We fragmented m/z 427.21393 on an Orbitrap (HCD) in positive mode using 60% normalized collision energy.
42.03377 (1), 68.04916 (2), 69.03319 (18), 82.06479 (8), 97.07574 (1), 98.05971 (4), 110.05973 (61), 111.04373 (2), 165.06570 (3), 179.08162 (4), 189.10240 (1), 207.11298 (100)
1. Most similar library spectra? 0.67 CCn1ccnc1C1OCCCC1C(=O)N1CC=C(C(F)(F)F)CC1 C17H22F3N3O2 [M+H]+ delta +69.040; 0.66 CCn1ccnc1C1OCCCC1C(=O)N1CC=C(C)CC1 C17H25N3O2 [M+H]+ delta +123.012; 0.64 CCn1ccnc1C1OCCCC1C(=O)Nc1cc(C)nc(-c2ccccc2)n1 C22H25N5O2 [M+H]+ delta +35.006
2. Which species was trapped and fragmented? [M+H]+
3. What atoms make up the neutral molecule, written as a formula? C23H27FN4O3
4. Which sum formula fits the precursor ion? C23H28FN4O3+
5. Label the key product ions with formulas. 207.11298 C11H15N2O2+; 179.08162 C9H11N2O2+; 82.06479 C5H8N+; 69.03319 C4H5O+
6. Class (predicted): Organoheterocyclic compounds > Pyridopyrimidines
7. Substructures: alcohol, tertiary amine, benzene ring, piperidine, pyrimidine, aryl fluoride
8. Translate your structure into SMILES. Cc1nc2n(c(=O)c1CCN1CCC(c3noc4cc(F)ccc34)CC1)CCCC2O
9. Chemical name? Paliperidone
